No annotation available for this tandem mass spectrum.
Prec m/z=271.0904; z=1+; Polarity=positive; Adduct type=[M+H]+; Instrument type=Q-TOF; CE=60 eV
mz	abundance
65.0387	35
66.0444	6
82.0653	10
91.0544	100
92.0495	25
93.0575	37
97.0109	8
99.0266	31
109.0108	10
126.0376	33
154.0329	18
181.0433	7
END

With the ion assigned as [M+H]+, the free molecule has mass 271.0904 - 1.0073 = 270.0831.
Candidates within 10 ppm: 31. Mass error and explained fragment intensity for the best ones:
C15H14N2OS +1.6 ppm, 98%
C12H15FN2O2S -2.6 ppm, 98%
C12H12F2N2O3 +5.6 ppm, 67%
C10H14F4N2S +6.4 ppm, 90%
C8H11FN8S +7.3 ppm, 90%
Tied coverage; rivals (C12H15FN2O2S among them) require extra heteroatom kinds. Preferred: C15H14N2OS, +1.6 ppm, RDBE 10.
Reading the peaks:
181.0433 C8H9N2OS+, loss of C7H6
91.0544 C7H7+, loss of C8H8N2OS
65.0387 C5H5+, loss of C10H10N2OS
Here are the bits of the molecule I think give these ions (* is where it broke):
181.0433 *Oc1ncnc2sc(C)c(C)c12
91.0544 *c1cccc(C)c1
Everything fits Cc1cccc(Oc2ncnc3sc(C)c(C)c23)c1, a C15H14N2OS molecule.
